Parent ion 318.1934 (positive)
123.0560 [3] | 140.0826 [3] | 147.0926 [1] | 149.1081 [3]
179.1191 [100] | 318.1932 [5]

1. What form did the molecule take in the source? [M+H]+
2. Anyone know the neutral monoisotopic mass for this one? 317.1852
3. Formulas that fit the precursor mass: C13H24FN5O3 (-0.6 ppm), C15H28ClN3O2 (-2.8 ppm), C16H23N5O2 (+3.0 ppm); 16 CHNOPSFCl formulas within 10 ppm
4. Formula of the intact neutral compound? C16H23N5O2
5. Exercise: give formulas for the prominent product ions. 179.1191 C10H15N2O+; 140.0826 C6H10N3O+
6. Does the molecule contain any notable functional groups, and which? amide, methoxy, imidazole, pyrazole
7. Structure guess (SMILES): COCCn1ncc2c1C(NC(=O)c1nc(C)[nH]c1C)CCC2
8. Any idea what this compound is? N-[1-(2-methoxyethyl)-4,5,6,7-tetrahydro-1H-indazol-7-yl]-2,5-dimethyl-1H-imidazole-4-carboxamide
9. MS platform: Bruker timsTOF Pro 2
10. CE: 20 eV
11. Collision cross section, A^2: 179.6
